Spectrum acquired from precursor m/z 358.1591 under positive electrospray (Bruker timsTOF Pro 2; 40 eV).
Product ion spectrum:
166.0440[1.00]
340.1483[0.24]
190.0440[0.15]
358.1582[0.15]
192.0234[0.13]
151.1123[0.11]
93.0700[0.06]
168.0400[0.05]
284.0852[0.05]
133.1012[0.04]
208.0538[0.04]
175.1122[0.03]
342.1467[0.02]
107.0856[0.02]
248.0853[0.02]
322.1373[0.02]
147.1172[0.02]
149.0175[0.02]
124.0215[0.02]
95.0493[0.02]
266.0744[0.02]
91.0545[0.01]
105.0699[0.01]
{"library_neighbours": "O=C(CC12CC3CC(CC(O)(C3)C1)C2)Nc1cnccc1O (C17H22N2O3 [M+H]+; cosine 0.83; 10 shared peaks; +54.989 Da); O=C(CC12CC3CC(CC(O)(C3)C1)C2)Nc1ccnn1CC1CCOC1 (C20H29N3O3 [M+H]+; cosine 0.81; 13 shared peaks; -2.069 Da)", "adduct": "[M+H]+", "formula": "C19H23N3O2S", "neutral_losses": "H2O (water) to 340.1483", "smiles": "O=C(CC12CC3CC(CC(O)(C3)C1)C2)Nc1cc(-c2cccs2)n[nH]1"}
